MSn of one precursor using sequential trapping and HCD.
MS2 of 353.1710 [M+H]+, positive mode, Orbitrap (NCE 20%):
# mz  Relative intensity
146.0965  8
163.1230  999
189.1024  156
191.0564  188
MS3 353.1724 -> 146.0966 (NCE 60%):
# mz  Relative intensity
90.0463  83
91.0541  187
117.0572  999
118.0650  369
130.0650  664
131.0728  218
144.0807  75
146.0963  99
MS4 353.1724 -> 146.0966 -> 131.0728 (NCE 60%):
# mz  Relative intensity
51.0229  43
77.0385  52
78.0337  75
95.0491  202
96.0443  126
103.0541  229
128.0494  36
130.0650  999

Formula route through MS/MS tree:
C18H21N6O2+ -(C8H9N5O2)-> C10H12N+ -(CH3)-> C9H9N+
Formula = C18H20N6O2
Smiles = O=C(NCc1nc(-c2ccco2)n[nH]1)N1CCC(c2ccccn2)CC1
